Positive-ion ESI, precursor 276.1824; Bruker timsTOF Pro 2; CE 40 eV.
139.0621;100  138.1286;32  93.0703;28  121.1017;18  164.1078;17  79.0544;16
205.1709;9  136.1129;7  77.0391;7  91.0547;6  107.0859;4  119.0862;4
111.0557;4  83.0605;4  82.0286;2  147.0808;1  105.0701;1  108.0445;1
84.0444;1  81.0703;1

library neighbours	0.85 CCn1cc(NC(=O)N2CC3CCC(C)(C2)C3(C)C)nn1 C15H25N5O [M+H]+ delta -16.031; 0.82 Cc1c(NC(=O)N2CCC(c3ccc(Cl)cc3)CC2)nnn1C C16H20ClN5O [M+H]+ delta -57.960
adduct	[M+H]+
formula	C14H21N5O
fragments	164.1078 C10H14NO+, 139.0621 C5H7N4O+, 138.1286 C9H16N+, 121.1017 C9H13+, 93.0703 C7H9+
groups	urea; pyrrolidine
smiles	Cc1c(NC(=O)N2CC3C4CCC(C4)C3C2)nnn1C
name	N-(1,5-dimethyl-1H-1,2,3-triazol-4-yl)-4-azatricyclo[5.2.1.0,2,6]decane-4-carboxamide
